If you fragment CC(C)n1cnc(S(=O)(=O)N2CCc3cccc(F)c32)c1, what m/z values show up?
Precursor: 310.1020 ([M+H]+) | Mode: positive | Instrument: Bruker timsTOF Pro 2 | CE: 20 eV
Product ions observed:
* mz 136.056 rel 0.07 label C8H7FN+
* mz 137.064 rel 1.00
* mz 157.044 rel 0.09 label C6H9N2OS+
* mz 173.038 rel 0.04 label C6H9N2O2S+
* mz 175.054 rel 0.08
* mz 310.102 rel 0.52 label C14H17FN3O2S+
